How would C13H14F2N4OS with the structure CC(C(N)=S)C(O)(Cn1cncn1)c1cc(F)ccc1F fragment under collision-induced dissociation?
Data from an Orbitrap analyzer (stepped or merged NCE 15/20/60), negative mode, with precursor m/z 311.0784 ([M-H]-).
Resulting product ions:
-----
222.0485;100
88.0222;22
108.0197;15
113.0203;8
202.0415;5
119.0295;3
65.0139;3
93.0140;2
-----
